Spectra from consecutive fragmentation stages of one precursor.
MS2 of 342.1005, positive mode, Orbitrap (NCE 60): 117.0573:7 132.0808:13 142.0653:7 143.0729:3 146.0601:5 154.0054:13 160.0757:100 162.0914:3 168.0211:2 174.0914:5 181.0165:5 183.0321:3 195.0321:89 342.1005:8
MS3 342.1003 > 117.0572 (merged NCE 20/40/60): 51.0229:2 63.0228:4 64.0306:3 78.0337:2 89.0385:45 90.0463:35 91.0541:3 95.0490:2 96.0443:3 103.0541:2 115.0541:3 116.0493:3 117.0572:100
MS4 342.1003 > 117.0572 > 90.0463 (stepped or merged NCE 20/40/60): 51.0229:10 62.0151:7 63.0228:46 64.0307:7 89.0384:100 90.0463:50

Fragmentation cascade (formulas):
C18H17ClN3O2+ -(C10H10ClN2O2)-> C8H7N+ -(CHN)-> C7H6+
What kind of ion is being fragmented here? [M+H]+
Neutral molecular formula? C18H16ClN3O2
Write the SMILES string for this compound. O=c1cccc2n1CC1CC2CN(c2nc3ccc(Cl)cc3o2)C1
